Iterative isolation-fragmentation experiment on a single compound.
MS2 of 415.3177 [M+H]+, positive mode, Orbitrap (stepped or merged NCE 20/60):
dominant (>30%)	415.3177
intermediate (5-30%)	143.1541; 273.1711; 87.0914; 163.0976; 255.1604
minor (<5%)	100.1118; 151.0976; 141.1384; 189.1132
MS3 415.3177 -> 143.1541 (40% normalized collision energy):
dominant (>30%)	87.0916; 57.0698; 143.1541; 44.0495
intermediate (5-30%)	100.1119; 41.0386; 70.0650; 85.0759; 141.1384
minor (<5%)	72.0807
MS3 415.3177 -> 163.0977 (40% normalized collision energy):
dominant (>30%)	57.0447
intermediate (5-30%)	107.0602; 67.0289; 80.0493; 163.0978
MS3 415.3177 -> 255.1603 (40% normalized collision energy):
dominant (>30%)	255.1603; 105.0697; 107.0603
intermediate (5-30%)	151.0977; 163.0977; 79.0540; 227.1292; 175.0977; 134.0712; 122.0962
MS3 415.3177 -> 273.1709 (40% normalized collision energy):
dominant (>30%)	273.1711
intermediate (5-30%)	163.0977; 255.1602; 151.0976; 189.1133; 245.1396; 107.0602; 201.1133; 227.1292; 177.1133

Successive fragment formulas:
C23H39N6O+ -(C15H20N4O)-> C8H19N2+
C23H39N6O+ -(C15H28N2O)-> C8H11N4+
C23H39N6O+ -(C8H20N2O)-> C15H19N4+
C23H39N6O+ -(C8H18N2)-> C15H21N4O+
1. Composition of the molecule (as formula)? C23H38N6O
2. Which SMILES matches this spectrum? CC(C)CN1CCN(C(=O)CCC2CCN(c3cc(NC4CC4)ncn3)CC2)CC1
